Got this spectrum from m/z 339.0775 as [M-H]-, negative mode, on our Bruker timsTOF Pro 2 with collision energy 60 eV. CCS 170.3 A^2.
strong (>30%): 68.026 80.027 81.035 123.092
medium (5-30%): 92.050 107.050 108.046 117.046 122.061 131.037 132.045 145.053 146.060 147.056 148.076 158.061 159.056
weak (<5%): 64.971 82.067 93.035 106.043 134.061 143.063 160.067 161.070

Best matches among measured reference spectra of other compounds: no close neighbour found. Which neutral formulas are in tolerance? C9H19ClF2N2O7 (-0.3 ppm), C13H16N4O5S (+1.9 ppm), C16H13ClN6O (+2.5 ppm), C8H17ClF4N6S (-3.6 ppm); 101 CHNOPSFCl formulas within 10 ppm. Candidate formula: C13H16N4O5S. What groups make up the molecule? carboxylic acid; sulfonamide; piperidine; furan. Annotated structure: C(=O)(O)c1oc(S(=O)(=O)N2CCCC(n3ccnn3)C2)cc1C.
